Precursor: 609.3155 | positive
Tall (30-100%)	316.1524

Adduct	[2M+Na]+
Formula	C16H23NO4
Fragments	316.1524 C16H23NNaO4+
Rdbe	6
Instrument	Bruker timsTOF Pro 2
Collision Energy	20 eV
Ccs	252.1
